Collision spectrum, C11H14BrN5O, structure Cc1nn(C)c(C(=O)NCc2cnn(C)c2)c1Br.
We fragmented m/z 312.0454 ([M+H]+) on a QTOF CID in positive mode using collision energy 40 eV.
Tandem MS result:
83.0612 (4, C4H7N2+), 95.0611 (100, C5H7N2+), 131.9456 (4), 174.9871 (10, C5H8BrN2+), 200.9665 (38, C6H6BrN2O+), 217.9929 (8, C6H9BrN3O+), 229.9935 (2, C7H9BrN3O+)
Collision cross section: 168.9
